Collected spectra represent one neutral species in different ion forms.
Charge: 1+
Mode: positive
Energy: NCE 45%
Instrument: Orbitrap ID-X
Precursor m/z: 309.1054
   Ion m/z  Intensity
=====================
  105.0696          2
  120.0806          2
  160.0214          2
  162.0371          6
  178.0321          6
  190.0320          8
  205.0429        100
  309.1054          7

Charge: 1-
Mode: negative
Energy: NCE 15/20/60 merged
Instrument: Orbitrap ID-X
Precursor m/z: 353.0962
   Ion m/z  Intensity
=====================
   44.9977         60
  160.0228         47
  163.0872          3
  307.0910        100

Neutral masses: 308.0981 from 309.1054 as [M+H]+, 308.0980 from 353.0962 as [M+HCOO]-.
1. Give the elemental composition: C18H16N2OS
2. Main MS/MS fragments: from the [M+H]+ precursor, 205.0429 C10H9N2OS+, 190.0320 C10H8NOS+, 162.0371 C9H8NS+
3. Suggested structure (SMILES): CC(NC(=O)c1ccc(-c2cccs2)nc1)c1ccccc1
4. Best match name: N-(1-PHENYLETHYL)-6-(THIOPHEN-2-YL)PYRIDINE-3-CARBOXAMIDE
